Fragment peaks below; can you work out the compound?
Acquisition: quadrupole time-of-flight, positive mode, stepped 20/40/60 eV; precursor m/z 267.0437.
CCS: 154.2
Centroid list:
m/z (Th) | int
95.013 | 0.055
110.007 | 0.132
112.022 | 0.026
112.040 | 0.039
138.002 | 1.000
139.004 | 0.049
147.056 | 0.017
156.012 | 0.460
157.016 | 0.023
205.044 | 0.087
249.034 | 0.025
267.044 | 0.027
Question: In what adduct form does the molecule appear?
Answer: [M+H]+
Question: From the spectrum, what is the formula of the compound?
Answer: C11H10N2O4S
Question: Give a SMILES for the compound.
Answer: O=C(O)c1csc(CCNC(=O)c2ccco2)n1
